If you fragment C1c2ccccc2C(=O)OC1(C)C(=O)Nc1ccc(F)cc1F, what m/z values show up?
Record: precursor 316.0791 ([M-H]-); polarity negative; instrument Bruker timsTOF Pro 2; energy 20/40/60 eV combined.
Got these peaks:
(116.0142,17); (136.0209,69); (232.0767,7); (234.0700,3); (250.0683,16);
(252.0838,100); (272.0899,11); (316.0794,12)
Collision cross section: 169.6
